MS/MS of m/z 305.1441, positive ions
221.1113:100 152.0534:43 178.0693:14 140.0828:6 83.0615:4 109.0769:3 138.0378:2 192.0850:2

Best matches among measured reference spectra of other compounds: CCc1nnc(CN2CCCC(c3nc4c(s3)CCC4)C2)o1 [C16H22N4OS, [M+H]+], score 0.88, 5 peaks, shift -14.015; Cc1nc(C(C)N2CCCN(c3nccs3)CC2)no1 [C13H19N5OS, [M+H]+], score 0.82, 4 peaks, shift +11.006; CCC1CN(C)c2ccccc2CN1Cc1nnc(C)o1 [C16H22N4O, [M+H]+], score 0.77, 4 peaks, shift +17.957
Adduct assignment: [M+H]+
Monoisotopic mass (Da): 304.1358
What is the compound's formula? C15H20N4OS
Formula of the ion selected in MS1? C15H21N4OS+
Can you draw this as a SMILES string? Cc1nonc1CN1CCCC(c2nc3c(s2)CCC3)C1
Identify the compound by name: 3-{4H,5H,6H-cyclopenta[d][1,3]thiazol-2-yl}-1-[(4-methyl-1,2,5-oxadiazol-3-yl)methyl]piperidine
MS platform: Bruker timsTOF Pro 2
CE: 40 eV
